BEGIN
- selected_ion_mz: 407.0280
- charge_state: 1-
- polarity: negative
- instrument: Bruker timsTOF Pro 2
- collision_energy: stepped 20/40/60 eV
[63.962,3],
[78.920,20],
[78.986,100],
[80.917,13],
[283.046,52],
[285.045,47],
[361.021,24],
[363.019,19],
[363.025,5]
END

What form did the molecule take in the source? [M+HCOO]-
Calc. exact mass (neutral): 362.0300
Deduce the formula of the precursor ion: C14H20BrN2O5S-
What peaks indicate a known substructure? 78.920 = bromide
Formula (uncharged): C13H19BrN2O3S
Top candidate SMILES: Cc1cc(N(CC(=O)NC(C)C)S(C)(=O)=O)ccc1Br
